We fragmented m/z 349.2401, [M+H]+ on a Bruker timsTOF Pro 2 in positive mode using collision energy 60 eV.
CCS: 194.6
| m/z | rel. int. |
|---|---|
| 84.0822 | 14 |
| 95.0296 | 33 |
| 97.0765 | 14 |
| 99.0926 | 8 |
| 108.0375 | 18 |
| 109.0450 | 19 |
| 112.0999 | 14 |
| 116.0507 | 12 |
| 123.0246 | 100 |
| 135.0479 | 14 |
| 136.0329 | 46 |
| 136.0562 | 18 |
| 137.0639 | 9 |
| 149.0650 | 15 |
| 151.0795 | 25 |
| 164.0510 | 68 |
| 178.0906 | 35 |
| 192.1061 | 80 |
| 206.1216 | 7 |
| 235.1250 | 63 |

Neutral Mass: 348.2325
Precursor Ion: C19H30FN4O+
Fragments: 235.1250 C13H16FN2O+, 192.1061 C11H13FN2+, 178.0906 C10H11FN2+, 164.0510 C9H7FNO+, 123.0246 C7H4FO+
Diagnostic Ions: 109.0450 = fluorobenzyl
Formula: C19H29FN4O
Rdbe: 7
Groups: amide, primary amine, tertiary amine, aniline nitrogen, benzene ring, piperidine, piperazine
Smiles: CCN1CCN(c2ccc(C(=O)N3CCCCC3CN)cc2F)CC1
